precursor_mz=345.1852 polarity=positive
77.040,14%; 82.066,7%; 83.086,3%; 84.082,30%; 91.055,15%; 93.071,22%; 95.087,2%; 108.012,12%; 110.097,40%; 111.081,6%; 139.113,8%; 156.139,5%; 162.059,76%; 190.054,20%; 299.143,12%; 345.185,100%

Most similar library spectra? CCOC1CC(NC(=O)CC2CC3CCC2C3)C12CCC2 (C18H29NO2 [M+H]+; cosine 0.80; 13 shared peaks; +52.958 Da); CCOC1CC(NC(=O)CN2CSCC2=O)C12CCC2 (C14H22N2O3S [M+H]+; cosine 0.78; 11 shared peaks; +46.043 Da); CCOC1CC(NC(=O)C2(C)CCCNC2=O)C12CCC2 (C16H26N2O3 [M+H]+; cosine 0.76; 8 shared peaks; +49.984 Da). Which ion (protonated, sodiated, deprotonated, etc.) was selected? [M+H]+. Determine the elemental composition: C16H28N2O4S. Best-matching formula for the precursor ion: C16H29N2O4S+. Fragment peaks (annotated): 190.054 C7H12NO3S+; 162.059 C6H12NO2S+; 110.097 C7H12N+; 108.012 C2H6NO2S+; 93.071 C7H9+; 91.055 C7H7+; 84.082 C5H10N+; 77.040 C6H5+. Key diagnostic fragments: 84.082 = tetrahydropyridinium (piperidine type). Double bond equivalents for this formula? 4. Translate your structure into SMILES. CCOC1CC(NC(=O)C2CCN(S(C)(=O)=O)CC2)C12CCC2. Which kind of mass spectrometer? Bruker timsTOF Pro 2. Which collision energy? 20/40/60 eV combined. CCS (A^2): 175.7.
